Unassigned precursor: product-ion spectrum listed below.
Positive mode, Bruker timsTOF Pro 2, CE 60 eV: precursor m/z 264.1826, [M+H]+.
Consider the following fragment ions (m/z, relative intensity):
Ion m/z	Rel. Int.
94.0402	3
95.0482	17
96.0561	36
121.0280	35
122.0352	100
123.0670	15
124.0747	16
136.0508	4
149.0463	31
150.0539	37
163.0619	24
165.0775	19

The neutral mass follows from [M+H]+ as 264.1826 - 1.0073 = 263.1753 Da.
10 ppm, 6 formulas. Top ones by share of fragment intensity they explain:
C10H22FN5O2 -1.6 ppm, 0%
C13H21N5O +2.7 ppm, 90%
C13H29NS2 +4.5 ppm, 24%
C12H25NO5 +7.8 ppm, 0%
Note: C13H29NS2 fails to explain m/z 122.0352, but C13H21N5O accounts for it as C5H4N3O+.
The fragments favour C13H21N5O (+2.7 ppm; RDBE 6).
Product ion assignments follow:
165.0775 C7H9N4O+, loss of C6H13N
163.0619 C7H7N4O+, loss of C6H15N
150.0539 C6H6N4O+, loss of C7H16N
149.0463 C6H5N4O+, loss of C7H17N
122.0352 C5H4N3O+, loss of C8H18N2
121.0280 C5H3N3O+, loss of C8H19N2
96.0561 C4H6N3+, loss of C9H16N2O
Suggested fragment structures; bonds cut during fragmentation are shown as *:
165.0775 *C(=O)Nc1cnc(N(C)C)nc1
163.0619 *C(=O)Nc1cnc(N(C)C)nc1
122.0352 *C(=O)Nc1cnc(*)nc1
121.0280 *C(=O)Nc1cnc(*)nc1
Pretty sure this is 3-(1-cyclobutylethyl)-1-[2-(dimethylamino)pyrimidin-5-yl]urea, C13H21N5O, SMILES CC(NC(=O)Nc1cnc(N(C)C)nc1)C1CCC1.
